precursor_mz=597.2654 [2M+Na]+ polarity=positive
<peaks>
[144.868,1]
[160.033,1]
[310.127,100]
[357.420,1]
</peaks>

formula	C14H17N5O2
fragments	310.127 C14H17N5NaO2+
instrument	Bruker timsTOF Pro 2
collision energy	20 eV
ccs	289.4
